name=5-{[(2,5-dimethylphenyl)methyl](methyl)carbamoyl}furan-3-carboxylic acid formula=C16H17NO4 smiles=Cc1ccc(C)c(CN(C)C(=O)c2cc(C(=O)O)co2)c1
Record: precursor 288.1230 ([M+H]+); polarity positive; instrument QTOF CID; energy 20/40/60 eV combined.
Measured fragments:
77.0398,4.6; 79.0554,2.1
91.0549,21.1; 103.0550,4.7
104.0624,5.2; 115.0552,2.4
117.0707,5.1; 119.0863,100.0
139.0035,8.0; 182.0458,4.0
